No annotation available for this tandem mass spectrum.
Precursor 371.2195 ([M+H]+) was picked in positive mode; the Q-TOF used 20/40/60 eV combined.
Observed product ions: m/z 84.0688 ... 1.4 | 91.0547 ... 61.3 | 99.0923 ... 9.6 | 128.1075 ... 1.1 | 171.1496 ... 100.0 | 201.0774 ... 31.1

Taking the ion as [M+H]+, the neutral mass is 371.2195 - 1.0073 = 370.2122 Da.
Taking C19H26N6O2 from the 51 candidates at 10 ppm (+1.3 ppm error, RDBE 10).
Main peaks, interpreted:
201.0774 C10H9N4O+, loss of C9H18N2O
171.1496 C9H19N2O+, loss of C10H8N4O
99.0923 C5H11N2+, loss of C14H16N4O2
91.0547 C7H7+, loss of C12H20N6O2; benzyl/tropylium
Fragment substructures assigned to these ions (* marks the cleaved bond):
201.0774 *C(=O)Nc1cn(Cc2ccccc2)nn1
171.1496 *N1CCN(CC2CCOC2)CC1
99.0923 *CN1CCN(*)CC1
91.0547 *Cc1ccccc1
Assigned: N-(1-benzyl-1H-1,2,3-triazol-4-yl)-4-[(oxolan-3-yl)methyl]piperazine-1-carboxamide / C19H26N6O2 / O=C(Nc1cn(Cc2ccccc2)nn1)N1CCN(CC2CCOC2)CC1
Stereochemistry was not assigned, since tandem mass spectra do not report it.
